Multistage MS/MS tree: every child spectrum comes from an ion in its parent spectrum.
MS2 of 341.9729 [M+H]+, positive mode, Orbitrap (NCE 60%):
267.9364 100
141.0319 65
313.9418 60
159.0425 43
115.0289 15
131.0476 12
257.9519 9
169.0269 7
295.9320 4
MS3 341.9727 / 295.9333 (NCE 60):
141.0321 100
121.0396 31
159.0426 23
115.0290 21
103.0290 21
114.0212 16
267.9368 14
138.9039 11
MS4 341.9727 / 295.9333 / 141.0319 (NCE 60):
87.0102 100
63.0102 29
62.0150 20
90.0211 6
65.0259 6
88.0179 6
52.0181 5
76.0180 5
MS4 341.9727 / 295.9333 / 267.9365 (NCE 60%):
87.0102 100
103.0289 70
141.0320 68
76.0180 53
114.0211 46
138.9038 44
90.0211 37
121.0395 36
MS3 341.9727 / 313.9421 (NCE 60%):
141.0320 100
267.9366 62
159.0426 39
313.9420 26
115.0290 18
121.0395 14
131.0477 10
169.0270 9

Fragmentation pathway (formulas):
C11H9IN3O2+, minus C2H6O gives C9H3IN3O+, minus CIO gives C8H3N3+
C11H9IN3O2+, minus C2H6O gives C9H3IN3O+, minus CO gives C8H3IN3+
C11H9IN3O2+, minus C2H4 gives C9H5IN3O2+
Q: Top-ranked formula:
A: C11H8IN3O2
Q: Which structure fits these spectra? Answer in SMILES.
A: CCOC(=O)c1nc2c(C#N)cccn2c1I
